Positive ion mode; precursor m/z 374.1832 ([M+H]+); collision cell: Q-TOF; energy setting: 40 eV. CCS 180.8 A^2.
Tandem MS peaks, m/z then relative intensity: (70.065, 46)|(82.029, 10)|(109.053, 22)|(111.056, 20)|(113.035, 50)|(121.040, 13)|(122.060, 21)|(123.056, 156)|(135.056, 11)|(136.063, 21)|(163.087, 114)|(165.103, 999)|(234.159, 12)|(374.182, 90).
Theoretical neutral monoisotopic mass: 373.1750
Precursor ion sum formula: C18H24N5O4+
Fragment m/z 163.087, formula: C9H11N2O+
m/z 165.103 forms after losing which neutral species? C9H11N3O3
Do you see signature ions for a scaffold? 70.065 = pyrrolinium (proline/pyrrolidine immonium)
Elemental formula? C18H23N5O4
From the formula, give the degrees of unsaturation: 10
Resolved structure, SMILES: C1(=O)NC(=O)CN1CC(=O)N1CCC(Oc2cccnc2N2CCCC2)C1
